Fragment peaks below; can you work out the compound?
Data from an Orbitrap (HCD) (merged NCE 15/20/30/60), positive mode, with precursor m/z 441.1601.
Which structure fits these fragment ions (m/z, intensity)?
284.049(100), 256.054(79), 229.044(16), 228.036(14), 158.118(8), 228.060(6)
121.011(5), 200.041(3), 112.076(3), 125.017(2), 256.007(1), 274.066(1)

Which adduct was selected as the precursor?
[M+H]+
From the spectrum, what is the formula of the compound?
C22H24N4O4S
Translate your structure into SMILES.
CCOC(=O)C1CCN(C(=O)Cn2nc(C)c3sc(-c4ccccc4)nc3c2=O)CC1
Common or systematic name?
ETHYL 1-(2-{7-METHYL-4-OXO-2-PHENYL-4H,5H-[1,3]THIAZOLO[4,5-D]PYRIDAZIN-5-YL}ACETYL)PIPERIDINE-4-CARBOXYLATE
